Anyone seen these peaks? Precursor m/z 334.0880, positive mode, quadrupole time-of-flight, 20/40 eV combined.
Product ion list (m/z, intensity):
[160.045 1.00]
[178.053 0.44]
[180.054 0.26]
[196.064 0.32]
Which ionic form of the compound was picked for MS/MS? [M+H]+. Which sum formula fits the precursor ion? C14H21ClNO4S+. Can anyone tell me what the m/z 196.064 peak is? C6H14NO4S+. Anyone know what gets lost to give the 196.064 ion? C8H7Cl. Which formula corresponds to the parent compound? C14H20ClNO4S. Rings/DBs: 5. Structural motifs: amide, alcohol, benzene ring, aryl chloride. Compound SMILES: O=S(CC(=O)N(C)C(C)c1ccc(Cl)cc1)CC(O)CO. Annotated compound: N-[1-(4-chlorophenyl)ethyl]-2-(2,3-dihydroxypropanesulfinyl)-N-methylacetamide.
